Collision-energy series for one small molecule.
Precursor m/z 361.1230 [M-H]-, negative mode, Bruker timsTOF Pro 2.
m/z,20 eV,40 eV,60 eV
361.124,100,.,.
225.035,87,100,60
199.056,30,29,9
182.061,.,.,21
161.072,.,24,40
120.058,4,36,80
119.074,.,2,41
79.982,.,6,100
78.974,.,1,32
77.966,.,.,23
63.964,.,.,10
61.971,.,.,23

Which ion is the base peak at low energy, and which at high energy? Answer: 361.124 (C18H21N2O4S-) and 79.982 (H2NO2S-), respectively.
Which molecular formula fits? C18H22N2O4S
Compound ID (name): N-(2,3-dimethyl-5-sulfamoylphenyl)-2-(2-methoxy-5-methylphenyl)acetamide
Identify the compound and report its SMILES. COc1ccc(C)cc1CC(=O)Nc1cc(S(N)(=O)=O)cc(C)c1C
